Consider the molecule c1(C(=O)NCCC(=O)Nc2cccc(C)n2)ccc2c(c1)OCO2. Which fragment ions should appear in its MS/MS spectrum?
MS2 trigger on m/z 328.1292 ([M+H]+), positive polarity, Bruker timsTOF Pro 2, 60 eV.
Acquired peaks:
65.039	13	C5H5+
92.050	42	C6H6N+
109.076	39	C6H9N2+
121.029	71	C7H5O2+
121.077	4	C7H9N2+
145.077	4	C9H9N2+
149.024	100	C8H5O3+
CCS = 179.3
